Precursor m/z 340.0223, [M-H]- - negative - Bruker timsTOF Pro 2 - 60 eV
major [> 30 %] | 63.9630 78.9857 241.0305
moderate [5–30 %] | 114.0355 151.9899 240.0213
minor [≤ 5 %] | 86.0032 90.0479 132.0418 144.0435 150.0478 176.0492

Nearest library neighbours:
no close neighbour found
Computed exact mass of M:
341.0289
Which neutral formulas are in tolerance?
C15H13ClFNO3S (+2.1 ppm), C9H8FN9OS2 (+5.4 ppm), C13H13Cl2N5S (+7.9 ppm), C14H10F3N3S2 (+8.1 ppm), C8H18ClFNO6PS (+9.0 ppm); 116 CHNOPSFCl formulas within 10 ppm
Molecular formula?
C15H13ClFNO3S
Identify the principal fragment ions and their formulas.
240.0213 C14H7ClNO-, 151.9899 C7H3ClNO-, 114.0355 C8H4N-, 78.9857 CH3O2S-, 63.9630 O2S-
What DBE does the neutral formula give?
9
SMILES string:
Cc1ccc(S(C)(=O)=O)cc1C(=O)Nc1cccc(Cl)c1F
Name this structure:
N-(3-chloro-2-fluorophenyl)-5-methanesulfonyl-2-methylbenzamide
